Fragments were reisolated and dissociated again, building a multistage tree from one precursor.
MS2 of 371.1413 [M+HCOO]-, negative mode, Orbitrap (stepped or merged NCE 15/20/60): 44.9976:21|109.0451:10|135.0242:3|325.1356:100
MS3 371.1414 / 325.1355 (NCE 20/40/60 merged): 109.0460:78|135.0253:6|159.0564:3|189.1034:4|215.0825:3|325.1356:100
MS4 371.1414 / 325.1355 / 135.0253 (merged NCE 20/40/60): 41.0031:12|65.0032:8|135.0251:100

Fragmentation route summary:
C20H20FN2O4-, minus CH2O2 gives C19H18FN2O2-, minus C11H14N2O gives C8H4FO-
1. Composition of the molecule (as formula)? C19H19FN2O2
2. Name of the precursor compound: 2-(4-fluorophenyl)-N-[4-(2-oxopiperidin-1-yl)phenyl]acetamide
3. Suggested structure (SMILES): O=C(Cc1ccc(F)cc1)Nc1ccc(N2CCCCC2=O)cc1
